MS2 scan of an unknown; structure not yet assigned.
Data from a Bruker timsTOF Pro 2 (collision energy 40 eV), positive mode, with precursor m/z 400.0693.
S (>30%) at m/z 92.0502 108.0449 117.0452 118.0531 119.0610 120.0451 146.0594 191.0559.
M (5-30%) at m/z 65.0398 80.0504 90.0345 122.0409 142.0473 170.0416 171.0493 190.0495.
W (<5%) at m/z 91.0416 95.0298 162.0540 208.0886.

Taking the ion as [M+H]+, the neutral mass is 400.0693 - 1.0073 = 399.0620 Da.
202 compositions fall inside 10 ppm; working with C15H12F3N5O3S (+1.8 ppm; RDBE 11).
What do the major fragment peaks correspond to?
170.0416 C8H6F2NO+, loss of C7H7FN4O2S
108.0449 C6H6NO+, loss of C9H7F3N4O2S
Formula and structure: C15H12F3N5O3S; c1(S(=O)(=O)Nc2ccccc2OCC(F)(F)F)cccc(-n2cnnn2)c1
